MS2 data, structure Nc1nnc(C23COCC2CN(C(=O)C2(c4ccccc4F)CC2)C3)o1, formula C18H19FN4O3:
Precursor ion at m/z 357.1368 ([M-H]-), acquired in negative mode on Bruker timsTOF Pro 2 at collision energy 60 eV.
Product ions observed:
m/z|relative abundance|Ion
115.0550|24|C9H7-
116.0368|14|
116.0509|39|
117.0329|26|C8H5O-
144.0445|13|C9H6NO-
158.0602|59|C10H8NO-
166.0660|13|C12H8N-
186.0666|100|
